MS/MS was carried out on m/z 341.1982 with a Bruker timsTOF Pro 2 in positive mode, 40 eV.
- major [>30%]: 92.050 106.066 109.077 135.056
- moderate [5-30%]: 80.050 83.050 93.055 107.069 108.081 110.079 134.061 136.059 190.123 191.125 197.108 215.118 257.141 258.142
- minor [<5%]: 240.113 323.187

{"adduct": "[M+H]+", "neutral_mass": "340.1899", "fragments": "190.123 C12H16NO+; 135.056 C7H7N2O+; 109.077 C6H9N2+; 106.066 C7H8N+; 92.050 C6H6N+", "formula": "C19H24N4O2", "smiles": "c1ccc(CNC(=O)NCc2cccnc2)cc1NC(=O)CC(C)C"}
